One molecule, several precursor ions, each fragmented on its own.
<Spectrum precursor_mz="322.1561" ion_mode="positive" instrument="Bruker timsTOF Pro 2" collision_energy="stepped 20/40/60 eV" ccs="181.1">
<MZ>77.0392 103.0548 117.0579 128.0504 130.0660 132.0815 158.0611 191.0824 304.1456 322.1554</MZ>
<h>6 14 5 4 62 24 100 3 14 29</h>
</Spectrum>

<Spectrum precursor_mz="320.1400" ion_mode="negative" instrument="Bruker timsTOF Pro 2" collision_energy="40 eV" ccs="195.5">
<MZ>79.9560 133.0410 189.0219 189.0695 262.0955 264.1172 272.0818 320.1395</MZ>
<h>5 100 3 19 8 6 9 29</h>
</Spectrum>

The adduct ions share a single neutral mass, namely 321.1488 from 322.1561 as [M+H]+; 321.1473 from 320.1400 as [M-H]-.
formula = C19H19N3O2
fragments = from the [M-H]- precursor, 272.0818 C17H10N3O-; 133.0410 C7H5N2O-
smiles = CCC(=O)Nc1cccc(NC(=O)c2cccc3c2ccn3C)c1
